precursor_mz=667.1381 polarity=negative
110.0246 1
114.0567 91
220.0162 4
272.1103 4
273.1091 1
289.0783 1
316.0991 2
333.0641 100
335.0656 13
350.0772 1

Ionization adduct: [2M-H]-
What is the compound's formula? C16H15ClN2O4
Predicted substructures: carboxylic acid, amide, benzene ring, pyrrolidine, aryl chloride
SMILES: O=C(O)C1CCCN1C(=O)Cc1coc(-c2ccc(Cl)cc2)n1
Instrument: Bruker timsTOF Pro 2
Energy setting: 40 eV
Collision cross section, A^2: 243.6
